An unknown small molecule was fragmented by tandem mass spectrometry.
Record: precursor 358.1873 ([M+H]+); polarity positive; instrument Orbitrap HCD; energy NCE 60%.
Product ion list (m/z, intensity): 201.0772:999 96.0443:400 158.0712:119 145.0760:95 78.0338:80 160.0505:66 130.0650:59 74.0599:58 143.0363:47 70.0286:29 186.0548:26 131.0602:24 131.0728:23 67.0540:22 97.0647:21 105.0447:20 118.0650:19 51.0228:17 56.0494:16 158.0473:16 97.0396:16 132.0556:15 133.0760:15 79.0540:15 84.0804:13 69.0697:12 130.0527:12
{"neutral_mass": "357.1801", "precursor_ion": "C18H24N5O3+", "fragments": "201.0772 C10H9N4O+, 158.0712 C9H8N3+, 96.0443 C5H6NO+", "formula": "C18H23N5O3", "rdbe": "10", "groups": "urea, pyridine, morpholine, pyrazole", "smiles": "Cc1cc(NC(=O)N2CCOC3(CCCOC3)C2)n(-c2ccccn2)n1"}
